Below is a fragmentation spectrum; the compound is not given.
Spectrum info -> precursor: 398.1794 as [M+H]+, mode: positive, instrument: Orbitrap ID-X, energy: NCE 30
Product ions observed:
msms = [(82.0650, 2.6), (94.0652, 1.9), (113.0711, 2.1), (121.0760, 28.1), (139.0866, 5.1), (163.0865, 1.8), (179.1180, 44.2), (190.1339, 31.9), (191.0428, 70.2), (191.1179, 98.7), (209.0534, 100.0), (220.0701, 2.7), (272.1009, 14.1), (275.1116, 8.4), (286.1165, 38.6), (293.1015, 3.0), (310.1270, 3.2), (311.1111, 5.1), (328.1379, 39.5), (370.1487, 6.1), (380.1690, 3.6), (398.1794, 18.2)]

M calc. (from [M+H]+): 398.1794 - 1.0073 = 397.1721 Da
45 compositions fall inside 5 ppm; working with C18H22F3N5O2 (-1.1 ppm; RDBE 9).
Proposed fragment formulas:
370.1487 C16H19F3N5O2+, loss of ethylene (C2H4)
328.1379 C14H17F3N5O+, loss of C4H6O
286.1165 C13H15F3N3O+, loss of C5H8N2O
272.1009 C12H13F3N3O+, loss of C6H10N2O
191.1179 C11H15N2O+, loss of C7H8F3N3O
191.0428 C7H6F3N2O+, loss of C11H17N3O
190.1339 C11H16N3+, loss of C7H7F3N2O2
179.1180 C10H15N2O+, loss of C8H8F3N3O
121.0760 C7H9N2+, loss of C11H14F3N3O2
Portions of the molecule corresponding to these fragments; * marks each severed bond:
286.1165 *C12CCC1CCN2C(=O)c1ccn(CCC(F)(F)F)n1
191.1179 *CCC1CCC1(*)c1nnc(C(C)C)o1
191.0428 *C(=O)c1ccn(CCC(F)(F)F)n1
179.1180 *CC1CCC1(*)c1nnc(C(C)C)o1
Annotation: CC(C)c1nnc(C23CCC2CCN3C(=O)c2ccn(CCC(F)(F)F)n2)o1, C18H22F3N5O2
